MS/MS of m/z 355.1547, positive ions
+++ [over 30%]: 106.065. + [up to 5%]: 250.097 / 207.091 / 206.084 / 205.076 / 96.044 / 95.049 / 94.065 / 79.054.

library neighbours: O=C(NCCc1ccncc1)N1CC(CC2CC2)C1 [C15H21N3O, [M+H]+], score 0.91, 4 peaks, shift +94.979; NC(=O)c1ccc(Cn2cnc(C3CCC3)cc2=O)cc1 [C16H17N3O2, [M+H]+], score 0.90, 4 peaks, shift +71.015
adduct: [M+H]+
candidate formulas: C16H25F3O3S (-0.6 ppm), C15H28Cl2N2O3 (-0.8 ppm), C14H19F5N4O (-1.4 ppm), C22H18N4O (-1.8 ppm); 31 CHNOPSFCl formulas within 5 ppm
formula: C22H18N4O
smiles: O=C(NCCc1ccncc1)c1cc(-c2ccncc2)nc2ccccc12
instrument: Orbitrap ID-X
collision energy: NCE 60%
